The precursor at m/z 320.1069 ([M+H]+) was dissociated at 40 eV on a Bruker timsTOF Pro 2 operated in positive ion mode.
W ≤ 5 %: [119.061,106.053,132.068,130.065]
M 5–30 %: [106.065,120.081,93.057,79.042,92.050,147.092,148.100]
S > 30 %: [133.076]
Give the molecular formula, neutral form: C15H17N3O3S
Structural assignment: COc1ccc(S(=O)(=O)N(Cc2cccnc2)C2CC2)cn1
